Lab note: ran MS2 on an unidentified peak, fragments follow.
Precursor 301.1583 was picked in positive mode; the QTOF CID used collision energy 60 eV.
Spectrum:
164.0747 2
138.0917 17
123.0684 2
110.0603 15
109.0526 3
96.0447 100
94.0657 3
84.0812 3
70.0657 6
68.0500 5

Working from [M+H]+: M = 301.1583 - 1.0073 = 300.1510 Da.
Mass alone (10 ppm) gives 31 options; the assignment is C14H24N2O3S, error +0.9 ppm, RDBE 4.
Fragment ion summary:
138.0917 C8H12NO+, loss of C6H13NO2S
110.0603 C6H8NO+, loss of C8H17NO2S
96.0447 C5H6NO+, loss of C9H19NO2S
70.0657 C4H8N+, loss of C10H17NO3S; pyrrolinium (proline/pyrrolidine immonium)
68.0500 C4H6N+, loss of C10H19NO3S
Candidate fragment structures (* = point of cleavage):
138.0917 *Cc1oc(CCC)nc1C
70.0657 *C1CCN(*)C1
68.0500 *C1CCN(*)C1
Spectrum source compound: CCCc1nc(C)c(CN2CCC(CS(C)(=O)=O)C2)o1, C14H24N2O3S.
